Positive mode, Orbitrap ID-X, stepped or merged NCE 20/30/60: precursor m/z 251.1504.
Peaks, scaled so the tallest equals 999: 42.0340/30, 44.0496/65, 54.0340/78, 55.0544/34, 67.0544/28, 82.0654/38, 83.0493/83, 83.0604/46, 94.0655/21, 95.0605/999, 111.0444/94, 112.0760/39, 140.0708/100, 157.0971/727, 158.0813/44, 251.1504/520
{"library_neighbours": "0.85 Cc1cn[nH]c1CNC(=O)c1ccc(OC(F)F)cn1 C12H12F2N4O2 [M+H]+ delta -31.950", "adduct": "[M+H]+", "neutral_mass": "250.1430", "formula": "C12H18N4O2", "smiles": "O=C(NCc1nc[nH]c1C)C12CNCC1COC2"}
